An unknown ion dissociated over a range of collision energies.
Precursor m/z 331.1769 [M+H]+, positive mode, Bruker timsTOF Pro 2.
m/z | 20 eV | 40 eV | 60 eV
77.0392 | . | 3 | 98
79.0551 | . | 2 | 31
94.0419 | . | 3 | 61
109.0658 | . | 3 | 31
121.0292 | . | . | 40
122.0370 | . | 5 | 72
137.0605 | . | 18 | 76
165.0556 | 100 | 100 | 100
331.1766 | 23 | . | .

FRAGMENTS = 165.0556 C9H9O3+; 137.0605 C8H9O2+; 121.0292 C7H5O2+; 109.0658 C7H9O+; 94.0419 C4H4N3+; 79.0551 C6H7+; 77.0392 C6H5+
FORMULA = C17H22N4O3
SMILES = COc1ccc(C(=O)N2CCCCC2c2n[nH]c(C)n2)cc1OC
